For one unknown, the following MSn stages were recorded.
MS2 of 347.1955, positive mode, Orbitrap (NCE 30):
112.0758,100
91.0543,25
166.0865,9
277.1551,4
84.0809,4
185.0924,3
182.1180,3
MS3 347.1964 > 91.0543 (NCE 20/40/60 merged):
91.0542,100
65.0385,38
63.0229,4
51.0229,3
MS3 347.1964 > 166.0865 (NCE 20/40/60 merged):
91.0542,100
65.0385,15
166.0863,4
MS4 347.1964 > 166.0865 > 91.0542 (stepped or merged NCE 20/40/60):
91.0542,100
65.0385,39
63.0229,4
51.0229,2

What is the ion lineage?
C19H27N2O4+ -(C12H20N2O4)-> C7H7+
C19H27N2O4+ -(C10H15NO2)-> C9H12NO2+ -(C2H5NO2)-> C7H7+
Q: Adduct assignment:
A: [M+H]+
Q: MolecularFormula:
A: C19H26N2O4
Q: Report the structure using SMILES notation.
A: C1CC(C(=O)N(CC(=O)O)Cc2ccccc2)CCN1C(=O)C(C)C
